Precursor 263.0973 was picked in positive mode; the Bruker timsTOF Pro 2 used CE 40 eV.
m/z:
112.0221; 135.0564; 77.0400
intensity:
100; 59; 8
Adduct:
[M+H]+
Neutral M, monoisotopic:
262.0888
Candidate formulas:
C17H11FN2 (-2.3 ppm), C12H14N4OS (+4.5 ppm), C11H16ClFN2O2 (+6.1 ppm); 24 CHNOPSFCl formulas within 10 ppm
Neutral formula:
C12H14N4OS
Fragment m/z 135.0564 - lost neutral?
C5H8N2S
Annotation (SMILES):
CC(NC(=O)c1cc(C2CC2)[nH]n1)c1nccs1
